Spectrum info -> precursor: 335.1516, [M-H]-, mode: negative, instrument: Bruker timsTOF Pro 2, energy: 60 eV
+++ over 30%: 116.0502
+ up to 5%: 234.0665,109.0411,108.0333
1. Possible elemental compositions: C12H25F4N2O2P (-0.3 ppm), C19H20N4O2 (+0.7 ppm), C13H25ClN4O4 (+7.3 ppm), C7H17F5N10 (+9.2 ppm); 44 CHNOPSFCl formulas within 10 ppm
2. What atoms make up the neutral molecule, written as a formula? C19H20N4O2
3. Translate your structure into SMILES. C1CN(C(=O)c2cc3ccccc3[nH]2)CCN1c1ncccc1OC
4. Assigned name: 2-[4-(3-methoxypyridin-2-yl)piperazine-1-carbonyl]-1H-indole
